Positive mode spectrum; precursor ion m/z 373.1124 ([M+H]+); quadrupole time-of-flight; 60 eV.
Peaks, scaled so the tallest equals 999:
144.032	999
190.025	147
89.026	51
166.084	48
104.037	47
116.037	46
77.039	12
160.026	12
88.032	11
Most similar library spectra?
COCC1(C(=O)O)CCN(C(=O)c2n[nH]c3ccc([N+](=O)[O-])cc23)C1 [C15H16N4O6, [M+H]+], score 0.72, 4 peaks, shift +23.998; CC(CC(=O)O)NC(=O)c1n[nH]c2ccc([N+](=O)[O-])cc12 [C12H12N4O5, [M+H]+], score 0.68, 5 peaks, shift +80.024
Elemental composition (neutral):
C15H15F3N4O4
Enter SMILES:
O=C(c1n[nH]c2ccc([N+](=O)[O-])cc12)N1CCC(C(F)(F)F)C(CO)C1
